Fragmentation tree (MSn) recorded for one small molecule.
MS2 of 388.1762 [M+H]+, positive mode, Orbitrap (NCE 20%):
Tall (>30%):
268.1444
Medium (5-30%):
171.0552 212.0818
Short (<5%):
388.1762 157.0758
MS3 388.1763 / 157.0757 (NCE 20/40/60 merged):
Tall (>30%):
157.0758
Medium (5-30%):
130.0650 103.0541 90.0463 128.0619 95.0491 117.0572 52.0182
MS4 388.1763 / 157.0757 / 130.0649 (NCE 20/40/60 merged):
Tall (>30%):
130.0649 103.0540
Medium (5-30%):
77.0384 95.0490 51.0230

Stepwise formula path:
C22H22N5O2+, minus C12H13N3O2 gives C10H9N2+, minus CHN gives C9H8N+
{"formula": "C22H21N5O2", "smiles": "N#Cc1ccnc(OCC2CCCN(C(=O)c3cccc(-n4cccn4)c3)C2)c1"}
